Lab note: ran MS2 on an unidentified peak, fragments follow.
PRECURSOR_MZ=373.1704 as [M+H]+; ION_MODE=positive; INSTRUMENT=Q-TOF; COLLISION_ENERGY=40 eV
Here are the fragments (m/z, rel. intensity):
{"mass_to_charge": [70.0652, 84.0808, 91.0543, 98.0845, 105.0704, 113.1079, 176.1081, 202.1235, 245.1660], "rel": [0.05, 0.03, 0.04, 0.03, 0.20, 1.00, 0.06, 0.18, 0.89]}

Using [M+H]+, the arithmetic 373.1704 - 1.0073 gives 372.1631 Da for M.
Taking C19H24N4O2S from the 83 candidates at 10 ppm (+3.0 ppm error, RDBE 10).
Interpreting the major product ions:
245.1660 C15H21N2O+, loss of C4H4N2OS
202.1235 C13H16NO+, loss of C6H9N3OS
176.1081 C11H14NO+, loss of C8H11N3OS
113.1079 C6H13N2+, loss of C13H12N2O2S
105.0704 C8H9+, loss of C11H16N4O2S
91.0543 C7H7+, loss of C12H18N4O2S; benzyl/tropylium
70.0652 C4H8N+, loss of C15H17N3O2S
Substructures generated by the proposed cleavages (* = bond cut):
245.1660 *C(C)N1CCN(C(=O)CCc2ccccc2)CC1
202.1235 *CCN(CC*)C(=O)CCc1ccccc1
113.1079 *C(C)N1CCN(*)CC1
105.0704 *CCc1ccccc1
Identified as CC(C(=O)Nc1nccs1)N1CCN(C(=O)CCc2ccccc2)CC1 (molecular formula C19H24N4O2S).
